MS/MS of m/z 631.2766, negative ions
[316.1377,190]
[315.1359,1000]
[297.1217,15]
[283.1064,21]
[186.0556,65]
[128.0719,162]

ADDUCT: [2M-H]-
NEUTRAL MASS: 316.1423
FORMULA: C17H20N2O4
SMILES: COc1ccc2[nH]cc(CC(=O)NC3CC(CC(=O)O)C3)c2c1
INSTRUMENT: Bruker timsTOF Pro 2
COLLISION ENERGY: stepped 20/40/60 eV
CCS: 241.4
